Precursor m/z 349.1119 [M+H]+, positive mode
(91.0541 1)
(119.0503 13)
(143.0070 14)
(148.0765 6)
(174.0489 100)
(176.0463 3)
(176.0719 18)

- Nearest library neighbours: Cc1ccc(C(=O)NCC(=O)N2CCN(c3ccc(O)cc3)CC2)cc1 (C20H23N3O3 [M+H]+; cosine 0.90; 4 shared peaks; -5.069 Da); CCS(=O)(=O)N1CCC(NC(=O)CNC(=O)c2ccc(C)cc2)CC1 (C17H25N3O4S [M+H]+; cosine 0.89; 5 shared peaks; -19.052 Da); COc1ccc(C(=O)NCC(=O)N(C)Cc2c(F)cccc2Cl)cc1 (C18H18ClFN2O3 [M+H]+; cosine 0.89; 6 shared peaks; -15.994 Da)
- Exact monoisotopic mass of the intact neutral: 348.1041
- Which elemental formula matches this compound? C18H18ClFN2O2
- Write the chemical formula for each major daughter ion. 176.0719 C10H10NO2+; 174.0489 C8H10ClFN+; 143.0070 C7H5ClF+
- Assigned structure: N(CC(=O)N(C)Cc1c(F)cccc1Cl)C(=O)c1cccc(C)c1
- MS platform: Bruker timsTOF Pro 2
- Which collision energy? 20 eV
- CCS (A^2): 253.2
